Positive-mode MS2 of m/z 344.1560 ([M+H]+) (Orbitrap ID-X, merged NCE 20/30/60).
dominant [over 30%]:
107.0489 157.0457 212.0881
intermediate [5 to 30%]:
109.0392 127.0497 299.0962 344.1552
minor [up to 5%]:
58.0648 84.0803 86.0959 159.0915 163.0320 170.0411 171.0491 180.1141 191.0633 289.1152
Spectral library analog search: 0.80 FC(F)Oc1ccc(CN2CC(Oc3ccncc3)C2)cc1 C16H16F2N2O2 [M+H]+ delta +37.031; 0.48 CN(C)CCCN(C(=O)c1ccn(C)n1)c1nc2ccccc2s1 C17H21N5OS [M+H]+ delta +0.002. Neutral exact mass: 343.1496. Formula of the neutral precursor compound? C19H19F2N3O. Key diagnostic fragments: 107.0489 = hydroxybenzyl. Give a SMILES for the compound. C(F)(F)Oc1ccc(CN2CC(n3c(C)nc4ccccc43)C2)cc1.
